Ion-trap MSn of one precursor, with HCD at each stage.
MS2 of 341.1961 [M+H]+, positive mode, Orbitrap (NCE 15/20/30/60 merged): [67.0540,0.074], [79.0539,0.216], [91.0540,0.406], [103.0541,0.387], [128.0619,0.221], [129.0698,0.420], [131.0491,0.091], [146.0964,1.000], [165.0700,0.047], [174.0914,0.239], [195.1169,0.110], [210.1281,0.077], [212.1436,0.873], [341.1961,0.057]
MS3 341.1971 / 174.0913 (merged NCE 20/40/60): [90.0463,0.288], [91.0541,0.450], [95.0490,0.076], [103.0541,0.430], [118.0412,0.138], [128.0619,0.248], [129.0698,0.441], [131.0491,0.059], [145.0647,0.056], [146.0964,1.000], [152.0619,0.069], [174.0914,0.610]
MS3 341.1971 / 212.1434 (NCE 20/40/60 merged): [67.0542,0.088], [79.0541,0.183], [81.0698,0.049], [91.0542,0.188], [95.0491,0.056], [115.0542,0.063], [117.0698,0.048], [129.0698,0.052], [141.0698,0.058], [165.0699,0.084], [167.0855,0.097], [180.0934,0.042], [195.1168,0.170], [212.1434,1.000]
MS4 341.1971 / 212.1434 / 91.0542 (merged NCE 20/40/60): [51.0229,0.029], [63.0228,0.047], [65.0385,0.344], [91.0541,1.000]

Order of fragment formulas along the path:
C19H25N4O2+, minus C8H13N3O gives C11H12NO+
Formula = C19H24N4O2
Smiles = O=C(NC1CC1)C(c1ccccc1)n1cc(C2(O)CCCCC2)nn1
